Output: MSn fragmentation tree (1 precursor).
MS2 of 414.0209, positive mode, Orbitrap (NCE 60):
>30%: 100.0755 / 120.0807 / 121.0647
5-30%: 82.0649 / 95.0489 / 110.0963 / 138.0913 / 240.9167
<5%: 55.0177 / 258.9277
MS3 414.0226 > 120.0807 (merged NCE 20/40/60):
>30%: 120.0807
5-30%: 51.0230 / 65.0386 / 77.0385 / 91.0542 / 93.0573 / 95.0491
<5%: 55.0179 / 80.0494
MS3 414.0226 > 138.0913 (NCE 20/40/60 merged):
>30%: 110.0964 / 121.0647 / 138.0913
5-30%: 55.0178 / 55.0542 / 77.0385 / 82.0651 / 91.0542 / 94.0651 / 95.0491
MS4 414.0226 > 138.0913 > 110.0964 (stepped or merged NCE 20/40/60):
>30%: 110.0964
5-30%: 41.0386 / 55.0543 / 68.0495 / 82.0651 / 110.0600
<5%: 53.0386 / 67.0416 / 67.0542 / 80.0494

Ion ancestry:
C16H18BrClN3O3+ -(C8H8BrClN2O3)-> C8H10N+
C16H18BrClN3O3+ -(C8H6BrClN2O2)-> C8H12NO+ -(CO)-> C7H12N+
Adduct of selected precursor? [M+H]+. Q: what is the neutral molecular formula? C16H17BrClN3O3. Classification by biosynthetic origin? Alkaloids / Anthranilic acid alkaloids. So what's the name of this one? Halofuginone. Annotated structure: O=C(CC1NCCCC1O)Cn1cnc2cc(Br)c(Cl)cc2c1=O. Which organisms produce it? Hydrangea febrifuga.
